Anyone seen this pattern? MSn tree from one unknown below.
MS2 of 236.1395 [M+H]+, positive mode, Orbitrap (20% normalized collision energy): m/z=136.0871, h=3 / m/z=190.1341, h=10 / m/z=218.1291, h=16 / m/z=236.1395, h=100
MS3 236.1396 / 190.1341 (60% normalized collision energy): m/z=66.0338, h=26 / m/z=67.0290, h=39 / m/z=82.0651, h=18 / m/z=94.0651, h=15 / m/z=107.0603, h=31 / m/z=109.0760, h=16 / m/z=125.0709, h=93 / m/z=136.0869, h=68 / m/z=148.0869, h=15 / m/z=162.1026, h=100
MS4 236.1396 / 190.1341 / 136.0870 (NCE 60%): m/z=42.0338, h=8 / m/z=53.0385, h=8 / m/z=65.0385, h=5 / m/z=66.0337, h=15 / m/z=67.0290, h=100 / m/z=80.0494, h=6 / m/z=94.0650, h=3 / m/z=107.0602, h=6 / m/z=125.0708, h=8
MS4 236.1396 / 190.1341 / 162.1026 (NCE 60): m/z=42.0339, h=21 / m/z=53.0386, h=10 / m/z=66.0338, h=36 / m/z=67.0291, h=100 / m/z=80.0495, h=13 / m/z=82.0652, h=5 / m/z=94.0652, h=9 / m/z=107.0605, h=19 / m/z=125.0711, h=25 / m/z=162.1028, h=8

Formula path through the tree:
C12H18N3O2+, minus CH2O2 gives C11H16N3+, minus C4H6 gives C7H10N3+
C12H18N3O2+, minus CH2O2 gives C11H16N3+, minus C2H4 gives C9H12N3+
{"formula": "C12H17N3O2", "smiles": "Cc1cc(C)nc(N2CCC(C(=O)O)CC2)n1", "name": "1-(4,6-dimethylpyrimidin-2-yl)piperidine-4-carboxylic acid"}
